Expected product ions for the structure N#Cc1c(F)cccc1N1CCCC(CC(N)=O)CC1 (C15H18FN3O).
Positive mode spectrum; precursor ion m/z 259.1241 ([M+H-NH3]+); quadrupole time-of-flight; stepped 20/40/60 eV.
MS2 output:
TALL, above 30% of base peak | 215.0988 [C13H12FN2+]
MEDIUM, 5-30% | 147.0360 [C8H4FN2+]; 149.0515 [C8H6FN2+]; 187.0666 [C11H8FN2+]; 198.0717 [C13H9FN+]; 199.0702; 200.0742 [C12H9FN2+]; 259.1244 [C15H16FN2O+]
SHORT, below 5% | 100.0183 [C7H2N+]; 122.0408 [C7H5FN+]; 127.0297; 163.0671 [C9H8FN2+]; 172.0560 [C11H7FN+]; 213.0832 [C13H10FN2+]; 214.0899 [C13H11FN2+]
Collision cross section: 153.8
